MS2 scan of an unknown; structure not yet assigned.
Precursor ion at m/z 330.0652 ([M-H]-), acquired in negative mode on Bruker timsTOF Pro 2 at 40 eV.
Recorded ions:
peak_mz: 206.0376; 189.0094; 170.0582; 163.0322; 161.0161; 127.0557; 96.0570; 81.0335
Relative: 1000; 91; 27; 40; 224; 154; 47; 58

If [M-H]- is correct, the neutral compound is 330.0652 + 1.0073 = 331.0725 Da.
74 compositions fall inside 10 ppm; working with C16H14ClN3O3 (+0.3 ppm; RDBE 11).
Annotated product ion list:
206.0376 C11H9ClNO-, loss of C5H4N2O2
189.0094 C11H6ClO-, loss of C5H7N3O2
163.0322 C10H8Cl-, loss of C6H5N3O3
161.0161 C10H6Cl-, loss of C6H7N3O3
127.0557 C10H7-, loss of C6H6ClN3O3
96.0570 C4H6N3-, loss of C12H7ClO3
81.0335 C5H5O-, loss of C11H8ClN3O2
Suggested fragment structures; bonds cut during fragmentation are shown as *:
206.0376 *NC(=O)C1C2Cc3c(Cl)cccc3C21
189.0094 *C(=O)C1C2Cc3c(Cl)cccc3C21
163.0322 *C1C2Cc3c(Cl)cccc3C12
161.0161 *C1C2Cc3c(Cl)cccc3C12
Structure: O=C(O)Cn1ccc(NC(=O)C2C3Cc4c(Cl)cccc4C32)n1 (C16H14ClN3O3).
